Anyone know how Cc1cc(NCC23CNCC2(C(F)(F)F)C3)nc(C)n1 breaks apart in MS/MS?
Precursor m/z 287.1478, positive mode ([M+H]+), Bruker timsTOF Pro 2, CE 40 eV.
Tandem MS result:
tall, > 30 %: m/z 124.087 [C6H10N3+] 136.087 [C7H10N3+]
medium, 5–30 %: m/z 83.061 94.066 [C6H8N+] 95.073 97.045 107.061 [C6H7N2+] 108.068 [C6H8N2+] 109.076 [C6H9N2+] 115.036 [C6H5F2+] 127.067 144.062 [C7H8F2N+] 162.053 [C7H7F3N+] 164.069 [C7H9F3N+] 218.110 [C12H13FN3+] 258.122 [C12H15F3N3+] 270.122 [C13H15F3N3+] 287.148 [C13H18F3N4+]
short, ≤ 5 %: m/z 80.050 [C5H6N+] 136.037 [C5H5F3N+]
